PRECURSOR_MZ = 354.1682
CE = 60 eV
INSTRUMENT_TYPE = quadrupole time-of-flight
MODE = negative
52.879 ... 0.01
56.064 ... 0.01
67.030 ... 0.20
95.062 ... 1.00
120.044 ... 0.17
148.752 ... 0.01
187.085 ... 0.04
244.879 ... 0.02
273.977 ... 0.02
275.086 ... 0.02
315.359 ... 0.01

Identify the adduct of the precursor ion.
[M-H]-
Exact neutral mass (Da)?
355.1757
Fragment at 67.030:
C3H3N2-
Loss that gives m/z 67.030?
C14H17N5O2
Molecular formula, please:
C17H21N7O2
SMILES:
c1nn(Cc2ccc(OC)cc2)cc1C(=O)NC(CCC)c1nnn[nH]1
